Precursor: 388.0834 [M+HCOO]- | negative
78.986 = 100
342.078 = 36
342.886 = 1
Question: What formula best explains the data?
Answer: C16H16F3NO2S
Question: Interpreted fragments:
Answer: 342.078 C16H15F3NO2S-; 78.986 CH3O2S-
Question: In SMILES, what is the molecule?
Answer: CS(=O)(=O)Cc1ccccc1NCc1ccccc1C(F)(F)F
Question: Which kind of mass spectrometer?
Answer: Bruker timsTOF Pro 2
Question: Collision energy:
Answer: 20 eV
Question: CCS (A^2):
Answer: 183.7
